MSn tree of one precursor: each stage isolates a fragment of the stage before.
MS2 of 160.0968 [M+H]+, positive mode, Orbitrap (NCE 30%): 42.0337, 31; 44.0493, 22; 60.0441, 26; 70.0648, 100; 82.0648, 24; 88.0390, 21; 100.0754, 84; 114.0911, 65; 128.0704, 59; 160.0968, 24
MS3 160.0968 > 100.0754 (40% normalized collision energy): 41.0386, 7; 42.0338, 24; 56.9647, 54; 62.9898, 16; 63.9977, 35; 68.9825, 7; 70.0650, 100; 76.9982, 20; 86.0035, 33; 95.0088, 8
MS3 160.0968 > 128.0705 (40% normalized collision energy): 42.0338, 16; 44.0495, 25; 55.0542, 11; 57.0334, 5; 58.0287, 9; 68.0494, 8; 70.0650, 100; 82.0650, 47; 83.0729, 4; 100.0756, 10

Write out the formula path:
C7H14NO3+ -(C2H4O2)-> C5H10NO+
C7H14NO3+ -(CH4O)-> C6H10NO2+
- Predicted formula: C7H13NO3
- Output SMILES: CC1(OC)CN(CC(=O)O)C1
